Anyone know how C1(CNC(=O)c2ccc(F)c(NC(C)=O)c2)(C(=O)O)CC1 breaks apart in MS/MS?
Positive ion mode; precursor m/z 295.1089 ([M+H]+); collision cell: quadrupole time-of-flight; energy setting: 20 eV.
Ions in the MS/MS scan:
180.0462	100
277.0991	54
179.0622	13
99.0448	5
198.0568	3
295.1091	2
Ion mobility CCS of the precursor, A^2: 167.9
